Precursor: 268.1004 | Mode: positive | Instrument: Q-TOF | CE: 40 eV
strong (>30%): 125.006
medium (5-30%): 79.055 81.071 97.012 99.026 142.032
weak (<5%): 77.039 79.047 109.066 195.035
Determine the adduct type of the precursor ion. [M+H]+. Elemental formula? C13H17NO3S. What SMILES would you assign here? Cc1ccsc1C(=O)NC1CCC(C(=O)O)CC1.
